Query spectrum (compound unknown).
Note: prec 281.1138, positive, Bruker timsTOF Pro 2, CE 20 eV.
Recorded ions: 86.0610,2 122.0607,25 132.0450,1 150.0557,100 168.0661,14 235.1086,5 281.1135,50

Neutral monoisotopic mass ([M+H]+): 281.1138 - 1.0073 = 280.1065 Da
Considering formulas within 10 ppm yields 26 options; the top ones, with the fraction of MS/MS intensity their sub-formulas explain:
C13H16N2O5 +2.1 ppm, 100%
C11H18F2N2O2S +2.9 ppm, 31%
C11H13FN6O2 -6.7 ppm, 100%
C12H17N4O2P -8.5 ppm, 97%
C13H17ClN4O -9.2 ppm, 87%
Parsimony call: C13H16N2O5 (+2.1 ppm, RDBE 7) beats C11H13FN6O2, which covers the fragments equally but needs more heteroatom kinds.
Given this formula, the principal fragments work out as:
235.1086 C12H15N2O3+, loss of formic acid (or H2O + CO) (CH2O2)
150.0557 C8H8NO2+, loss of C5H9NO3
122.0607 C7H8NO+, loss of C6H9NO4
These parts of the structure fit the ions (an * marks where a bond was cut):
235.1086 *C1CN(C(=O)c2ncccc2OCC)CCO1
150.0557 *C(=O)c1ncccc1OCC
122.0607 *c1ncccc1OCC
The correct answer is 4-(3-ethoxypyridine-2-carbonyl)morpholine-2-carboxylic acid, C13H16N2O5, SMILES CCOc1cccnc1C(=O)N1CCOC(C(=O)O)C1.
